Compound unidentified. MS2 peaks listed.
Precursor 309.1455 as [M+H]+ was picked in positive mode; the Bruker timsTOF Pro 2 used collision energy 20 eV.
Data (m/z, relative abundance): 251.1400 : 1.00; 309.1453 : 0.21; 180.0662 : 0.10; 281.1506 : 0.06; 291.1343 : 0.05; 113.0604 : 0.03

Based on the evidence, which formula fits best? C15H20N2O5. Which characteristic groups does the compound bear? lactone, amide. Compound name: N-(4,4-dimethyl-2-oxooxolan-3-yl)-2-(oxan-4-yl)-1,3-oxazole-4-carboxamide. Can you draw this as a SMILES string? CC1(C)COC(=O)C1NC(=O)c1coc(C2CCOCC2)n1.
